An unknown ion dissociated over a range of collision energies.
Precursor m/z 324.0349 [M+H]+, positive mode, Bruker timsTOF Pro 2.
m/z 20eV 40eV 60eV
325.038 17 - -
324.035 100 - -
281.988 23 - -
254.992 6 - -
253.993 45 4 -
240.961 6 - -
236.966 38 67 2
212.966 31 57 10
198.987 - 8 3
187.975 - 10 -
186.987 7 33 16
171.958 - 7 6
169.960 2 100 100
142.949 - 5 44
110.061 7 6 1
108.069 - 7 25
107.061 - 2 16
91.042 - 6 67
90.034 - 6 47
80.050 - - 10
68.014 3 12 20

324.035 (C13H15BrN3O2+) rules the low-energy spectrum, and 169.960 (C6H5BrN+) rules the high-energy one.
Formula: C13H14BrN3O2
Smiles: Cc1cnc(NC(=O)c2cc(C(C)C)no2)c(Br)c1
Name: N-(3-bromo-5-methylpyridin-2-yl)-3-(propan-2-yl)-1,2-oxazole-5-carboxamide
